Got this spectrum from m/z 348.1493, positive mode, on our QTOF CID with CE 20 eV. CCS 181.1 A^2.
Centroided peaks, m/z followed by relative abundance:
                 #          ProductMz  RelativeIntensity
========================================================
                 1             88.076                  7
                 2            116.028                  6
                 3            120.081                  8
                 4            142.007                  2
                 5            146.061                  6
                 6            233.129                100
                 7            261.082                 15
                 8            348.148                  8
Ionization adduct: [M+H]+
Identify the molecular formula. C16H21N5O2S
What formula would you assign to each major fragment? 261.082 C12H13N4OS+; 233.129 C13H17N2O2+; 146.061 C9H8NO+; 120.081 C8H10N+; 116.028 C3H6N3S+; 88.076 C4H10NO+
Number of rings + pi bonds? 9
Elucidated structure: n1nc(NC(=O)NCC(c2ccccc2)N2CCOCC2)sc1C
